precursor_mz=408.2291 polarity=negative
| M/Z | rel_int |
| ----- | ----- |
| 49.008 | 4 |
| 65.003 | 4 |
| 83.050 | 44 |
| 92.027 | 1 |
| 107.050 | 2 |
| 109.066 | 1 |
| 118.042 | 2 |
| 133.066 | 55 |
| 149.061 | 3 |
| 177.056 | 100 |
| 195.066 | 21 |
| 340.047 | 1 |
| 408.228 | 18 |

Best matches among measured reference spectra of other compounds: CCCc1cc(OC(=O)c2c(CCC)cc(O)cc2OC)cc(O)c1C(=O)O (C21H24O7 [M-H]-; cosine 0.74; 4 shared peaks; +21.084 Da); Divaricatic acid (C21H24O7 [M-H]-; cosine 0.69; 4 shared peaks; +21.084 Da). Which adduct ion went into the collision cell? [M-H]-. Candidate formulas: C16H32F5N3O3 (0.0 ppm), C24H31N3O3 (-0.4 ppm), C17H28FN9O2 (+3.4 ppm), C24H34ClF2N (+3.9 ppm), C21H38ClF2NS (-4.3 ppm); 29 CHNOPSFCl formulas within 5 ppm. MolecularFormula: C24H31N3O3. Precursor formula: C24H30N3O3-. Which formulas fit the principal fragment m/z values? 177.056 C10H9O3-; 133.066 C9H9O-; 83.050 C5H7O-. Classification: Benzoic acids and derivatives. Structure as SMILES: c1(O)cc(O)c(C(C)C)cc1C(=O)N1Cc2ccc(CN3CCN(C)CC3)cc2C1. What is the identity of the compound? Onalespib. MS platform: Orbitrap ID-X, MSn scans merged into one pseudo-MS2. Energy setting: stepped or merged NCE 20/30/40/60.
